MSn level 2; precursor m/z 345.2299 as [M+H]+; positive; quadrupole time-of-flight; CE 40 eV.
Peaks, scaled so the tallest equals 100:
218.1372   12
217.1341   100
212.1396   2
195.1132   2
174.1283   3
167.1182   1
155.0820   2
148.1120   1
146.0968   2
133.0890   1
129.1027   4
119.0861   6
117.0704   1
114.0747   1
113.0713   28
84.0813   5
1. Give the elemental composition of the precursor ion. C19H29N4O2+
2. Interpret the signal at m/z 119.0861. C9H11+
3. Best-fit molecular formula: C19H28N4O2
4. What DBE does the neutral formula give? 8
5. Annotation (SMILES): O=C(NCCCN1CCc2ccccc2C1)NC1CCCCNC1=O
